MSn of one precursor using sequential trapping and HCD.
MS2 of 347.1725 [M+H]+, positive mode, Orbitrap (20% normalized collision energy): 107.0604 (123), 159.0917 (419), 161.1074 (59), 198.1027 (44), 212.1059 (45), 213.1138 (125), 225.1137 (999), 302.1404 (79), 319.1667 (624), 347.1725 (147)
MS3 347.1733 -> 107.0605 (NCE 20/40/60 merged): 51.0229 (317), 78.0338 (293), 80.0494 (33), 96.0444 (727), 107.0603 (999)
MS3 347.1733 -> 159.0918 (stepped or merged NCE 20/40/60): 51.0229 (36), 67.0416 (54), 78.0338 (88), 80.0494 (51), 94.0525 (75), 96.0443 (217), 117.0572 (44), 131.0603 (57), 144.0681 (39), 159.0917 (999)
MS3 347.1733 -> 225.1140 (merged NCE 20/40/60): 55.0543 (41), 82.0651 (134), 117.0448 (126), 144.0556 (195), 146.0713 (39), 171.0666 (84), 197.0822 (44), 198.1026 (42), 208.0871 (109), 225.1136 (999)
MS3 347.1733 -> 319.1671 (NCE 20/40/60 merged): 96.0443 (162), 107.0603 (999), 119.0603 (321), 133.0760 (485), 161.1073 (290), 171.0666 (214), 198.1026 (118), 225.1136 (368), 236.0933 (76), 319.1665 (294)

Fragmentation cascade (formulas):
C18H19N8+ -(C12H12N6)-> C6H7N2+
C18H19N8+ -(C8H8N6)-> C10H11N2+
C18H19N8+ -(N2)-> C18H19N6+
1. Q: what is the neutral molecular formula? C18H18N8
2. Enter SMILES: c1ccc(NCC2CCN(c3nc4ccccc4n4nnnc34)C2)nc1
